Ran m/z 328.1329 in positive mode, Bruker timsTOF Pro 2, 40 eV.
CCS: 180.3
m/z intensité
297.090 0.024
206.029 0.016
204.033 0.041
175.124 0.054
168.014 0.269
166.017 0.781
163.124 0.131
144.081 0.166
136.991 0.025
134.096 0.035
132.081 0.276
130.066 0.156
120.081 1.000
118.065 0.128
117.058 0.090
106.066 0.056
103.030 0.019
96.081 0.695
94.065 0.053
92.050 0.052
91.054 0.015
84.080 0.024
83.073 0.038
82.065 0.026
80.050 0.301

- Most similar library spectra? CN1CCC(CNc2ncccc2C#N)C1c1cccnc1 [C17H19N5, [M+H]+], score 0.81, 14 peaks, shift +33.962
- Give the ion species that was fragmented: [M+H]+
- What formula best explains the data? C17H18ClN5
- Formula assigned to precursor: C17H19ClN5+
- Annotated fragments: 166.017 C7H5ClN3+; 163.124 C10H15N2+; 144.081 C10H10N+; 132.081 C9H10N+; 130.066 C9H8N+; 120.081 C8H10N+; 96.081 C6H10N+; 80.050 C5H6N+
- Give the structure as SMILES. CN1CCC(CNc2ncc(C#N)cc2Cl)C1c1cccnc1
